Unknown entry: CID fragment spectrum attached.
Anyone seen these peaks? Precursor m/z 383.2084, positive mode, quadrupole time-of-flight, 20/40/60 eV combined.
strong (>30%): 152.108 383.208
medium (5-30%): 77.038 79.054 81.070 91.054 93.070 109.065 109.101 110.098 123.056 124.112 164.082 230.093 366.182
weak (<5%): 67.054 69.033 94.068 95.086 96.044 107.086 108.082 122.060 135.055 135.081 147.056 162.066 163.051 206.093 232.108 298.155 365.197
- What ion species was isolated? [M+H]+
- Formula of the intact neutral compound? C21H26N4O3
- Which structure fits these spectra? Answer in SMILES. O=C(CC1CC2CCC(C1)N2)Nc1ccc(OCc2noc(C3CC3)n2)cc1
